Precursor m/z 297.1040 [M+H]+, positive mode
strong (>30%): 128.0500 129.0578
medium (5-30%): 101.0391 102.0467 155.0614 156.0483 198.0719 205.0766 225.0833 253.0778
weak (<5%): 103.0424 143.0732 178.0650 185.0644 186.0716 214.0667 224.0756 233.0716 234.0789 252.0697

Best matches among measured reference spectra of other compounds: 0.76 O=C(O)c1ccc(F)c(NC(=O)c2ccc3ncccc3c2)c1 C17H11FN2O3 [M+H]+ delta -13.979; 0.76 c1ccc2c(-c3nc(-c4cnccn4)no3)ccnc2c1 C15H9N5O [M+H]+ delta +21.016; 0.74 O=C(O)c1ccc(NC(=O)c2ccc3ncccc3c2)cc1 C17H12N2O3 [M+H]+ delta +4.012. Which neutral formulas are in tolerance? C18H17O2P (+0.4 ppm), C17H13FN2O2 (+2.1 ppm), C20H12N2O (+5.9 ppm), C10H10F2N8O (+7.3 ppm); 40 CHNOPSFCl formulas within 10 ppm. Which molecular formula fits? C17H13FN2O2. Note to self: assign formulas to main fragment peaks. 253.0778 C15H10FN2O+, 129.0578 C9H7N+, 128.0500 C9H6N+. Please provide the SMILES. COc1ccc(F)c(NC(=O)c2ccc3ncccc3c2)c1. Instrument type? Bruker timsTOF Pro 2. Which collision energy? 60 eV. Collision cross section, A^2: 173.5.
